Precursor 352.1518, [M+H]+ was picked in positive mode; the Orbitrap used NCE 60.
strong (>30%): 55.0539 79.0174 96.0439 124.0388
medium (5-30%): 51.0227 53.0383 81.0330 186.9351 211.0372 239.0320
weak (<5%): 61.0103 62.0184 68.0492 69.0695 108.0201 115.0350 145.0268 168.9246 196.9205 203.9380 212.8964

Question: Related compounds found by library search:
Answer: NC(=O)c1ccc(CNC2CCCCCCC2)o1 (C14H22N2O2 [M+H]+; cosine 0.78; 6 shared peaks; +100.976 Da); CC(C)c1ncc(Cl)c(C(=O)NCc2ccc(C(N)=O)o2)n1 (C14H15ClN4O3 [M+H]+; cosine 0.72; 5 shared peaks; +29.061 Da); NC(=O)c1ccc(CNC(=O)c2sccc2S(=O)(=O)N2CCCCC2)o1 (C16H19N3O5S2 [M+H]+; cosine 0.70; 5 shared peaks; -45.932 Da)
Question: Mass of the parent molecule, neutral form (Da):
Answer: 351.1458
Question: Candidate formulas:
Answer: C19H20F3NO2 (-0.3 ppm), C10H23F2N3O8 (-2.3 ppm), C16H30ClNOS2 (-3.4 ppm), C16H21F4NO3 (-3.5 ppm), C16H21N3O6 (+4.2 ppm); 30 CHNOPSFCl formulas within 5 ppm
Question: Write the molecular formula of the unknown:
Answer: C16H21F4NO3
Question: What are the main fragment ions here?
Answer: 124.0388 C6H6NO2+, 96.0439 C5H6NO+, 81.0330 C5H5O+, 79.0174 C5H3O+, 55.0539 C4H7+
Question: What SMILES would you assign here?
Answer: c1cc(COCC(F)(F)C(F)F)oc1C(=O)NC1CCCCCC1
